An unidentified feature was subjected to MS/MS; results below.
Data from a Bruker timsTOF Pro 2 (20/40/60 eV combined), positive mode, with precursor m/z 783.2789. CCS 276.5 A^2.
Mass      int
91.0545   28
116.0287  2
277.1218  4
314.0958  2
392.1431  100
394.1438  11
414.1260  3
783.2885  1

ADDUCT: [2M+H]+
FORMULA: C22H21N3O2S
SMILES: Cc1cc2oc(=O)cc(CSc3nnc(C)n3Cc3ccccc3)c2cc1C
